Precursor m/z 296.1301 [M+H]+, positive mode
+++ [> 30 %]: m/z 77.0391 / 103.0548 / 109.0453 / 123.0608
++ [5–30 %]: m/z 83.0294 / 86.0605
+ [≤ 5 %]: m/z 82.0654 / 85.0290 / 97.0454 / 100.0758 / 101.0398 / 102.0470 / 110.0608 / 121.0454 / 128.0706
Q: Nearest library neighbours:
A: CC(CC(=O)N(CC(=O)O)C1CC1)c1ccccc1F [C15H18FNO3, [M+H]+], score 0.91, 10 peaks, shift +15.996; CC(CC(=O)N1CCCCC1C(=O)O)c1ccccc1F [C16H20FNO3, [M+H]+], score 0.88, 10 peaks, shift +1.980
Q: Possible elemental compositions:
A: C15H18FNO4 (+2.8 ppm), C15H21NO3S (-4.7 ppm), C6H17F4N7S (+8.8 ppm); 26 CHNOPSFCl formulas within 10 ppm
Q: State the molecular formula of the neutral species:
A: C15H18FNO4
Q: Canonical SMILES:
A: c1(CCC(=O)N2CCOC(CC(=O)O)C2)ccccc1F
Q: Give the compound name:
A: 2-{4-[3-(2-fluorophenyl)propanoyl]morpholin-2-yl}acetic acid
Q: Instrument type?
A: Bruker timsTOF Pro 2
Q: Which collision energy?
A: 60 eV
Q: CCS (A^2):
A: 159.7
